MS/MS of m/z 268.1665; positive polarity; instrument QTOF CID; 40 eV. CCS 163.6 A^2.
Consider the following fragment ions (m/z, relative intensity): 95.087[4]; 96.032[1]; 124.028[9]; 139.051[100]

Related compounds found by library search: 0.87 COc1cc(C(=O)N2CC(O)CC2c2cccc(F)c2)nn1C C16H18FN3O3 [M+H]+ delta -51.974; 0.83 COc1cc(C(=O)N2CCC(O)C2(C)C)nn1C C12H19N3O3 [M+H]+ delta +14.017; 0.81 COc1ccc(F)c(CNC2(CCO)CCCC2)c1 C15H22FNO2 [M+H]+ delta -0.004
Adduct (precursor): [M+H]+
Q: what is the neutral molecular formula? C13H21N3O3
Main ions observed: 139.051 C6H7N2O2+, 124.028 C5H4N2O2+, 95.087 C7H11+
Fragment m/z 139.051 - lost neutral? C7H15NO
Q: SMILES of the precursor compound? COc1cc(C(=O)NCC2CCCCC2O)nn1C
